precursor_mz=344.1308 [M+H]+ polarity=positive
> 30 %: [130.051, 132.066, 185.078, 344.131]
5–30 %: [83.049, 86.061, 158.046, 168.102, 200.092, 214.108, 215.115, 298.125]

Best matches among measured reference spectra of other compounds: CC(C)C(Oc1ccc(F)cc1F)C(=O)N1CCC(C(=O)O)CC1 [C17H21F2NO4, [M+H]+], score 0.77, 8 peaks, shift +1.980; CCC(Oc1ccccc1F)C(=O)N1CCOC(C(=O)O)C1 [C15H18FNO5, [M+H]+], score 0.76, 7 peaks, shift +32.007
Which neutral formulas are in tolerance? C16H19F2NO5 (+1.1 ppm), C13H24Cl2FN3O2 (+1.6 ppm), C9H22FN7O2S2 (-7.3 ppm); 64 CHNOPSFCl formulas within 10 ppm
Empirical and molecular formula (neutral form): C16H19F2NO5
Peak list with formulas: 215.115 C10H17NO4+; 214.108 C10H16NO4+; 185.078 C10H11F2O+; 132.066 C5H10NO3+; 130.051 C5H8NO3+
IHD? 7
Give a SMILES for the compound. CC(C)C(Oc1ccc(F)cc1F)C(=O)N1CCOC(C(=O)O)C1
MS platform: Bruker timsTOF Pro 2
Energy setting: 20 eV
Collision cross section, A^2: 172.1
